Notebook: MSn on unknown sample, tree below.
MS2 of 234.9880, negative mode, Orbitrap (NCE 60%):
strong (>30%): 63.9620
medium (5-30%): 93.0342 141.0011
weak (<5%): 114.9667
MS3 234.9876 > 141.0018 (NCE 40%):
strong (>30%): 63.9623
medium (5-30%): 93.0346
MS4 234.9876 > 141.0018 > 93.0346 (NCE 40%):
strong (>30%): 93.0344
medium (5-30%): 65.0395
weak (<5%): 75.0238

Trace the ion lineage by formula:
C8H5F2O4S- -(C2F2O2)-> C6H5O2S- -(OS)-> C6H5O-
Adduct:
[M-H]-
Write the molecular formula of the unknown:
C8H6F2O4S
In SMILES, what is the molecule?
c1cccc(C(=O)O)c1S(=O)(=O)C(F)F
